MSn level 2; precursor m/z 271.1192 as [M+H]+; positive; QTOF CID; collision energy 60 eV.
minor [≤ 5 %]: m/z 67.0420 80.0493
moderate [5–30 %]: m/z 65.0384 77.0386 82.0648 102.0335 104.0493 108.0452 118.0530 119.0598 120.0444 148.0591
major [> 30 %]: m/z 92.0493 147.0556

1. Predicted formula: C14H14N4O2
2. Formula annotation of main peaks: 147.0556 C8H7N2O+, 119.0598 C7H7N2+, 92.0493 C6H6N+, 82.0648 C5H8N+, 77.0386 C6H5+
3. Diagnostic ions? 77.0386 = phenyl
4. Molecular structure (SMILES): Cn1ccc(C(=O)NCc2ccc3[nH]c(=O)[nH]c3c2)c1
